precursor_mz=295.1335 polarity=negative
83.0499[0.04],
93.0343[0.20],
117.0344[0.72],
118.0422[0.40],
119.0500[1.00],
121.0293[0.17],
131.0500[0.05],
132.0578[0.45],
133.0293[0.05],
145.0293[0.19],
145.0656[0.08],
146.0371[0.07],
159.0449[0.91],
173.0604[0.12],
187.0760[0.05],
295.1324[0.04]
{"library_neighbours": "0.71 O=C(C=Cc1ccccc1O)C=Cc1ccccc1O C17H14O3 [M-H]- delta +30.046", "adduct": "[M-H]-", "neutral_mass": "296.1412", "candidate_formulas": "C17H22F2S (-0.8 ppm), C19H20O3 (-1.6 ppm), C13H26Cl2N2O (-4.9 ppm); 15 CHNOPSFCl formulas within 5 ppm", "formula": "C19H20O3", "fragments": "159.0449 C10H7O2-; 132.0578 C9H8O-; 119.0500 C8H7O-; 118.0422 C8H6O-; 117.0344 C8H5O-", "class": "Phenylpropanoids and polyketides > Diarylheptanoids > Linear diarylheptanoids", "smiles": "O=C(C=Cc1ccc(O)cc1)CCCCc1ccc(O)cc1", "instrument": "Orbitrap ID-X", "collision_energy": "NCE 60"}
